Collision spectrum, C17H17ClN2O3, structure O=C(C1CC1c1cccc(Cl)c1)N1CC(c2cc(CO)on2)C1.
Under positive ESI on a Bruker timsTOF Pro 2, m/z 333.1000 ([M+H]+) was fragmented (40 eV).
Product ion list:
abundant | 144.057
less abundant | 115.054 / 116.062 / 126.055 / 143.049 / 151.031 / 155.082 / 161.015
low abundance | 146.035 / 179.027
